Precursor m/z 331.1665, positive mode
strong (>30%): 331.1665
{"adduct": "[M+H]+", "candidate_formulas": "C19H18N6 (-0.2 ppm), C8H21ClF2N10 (-4.5 ppm), C13H28FO6P (-4.6 ppm); 25 CHNOPSFCl formulas within 5 ppm", "formula": "C19H18N6", "precursor_ion": "C19H19N6+", "instrument": "Orbitrap ID-X", "collision_energy": "20% (normalized)"}
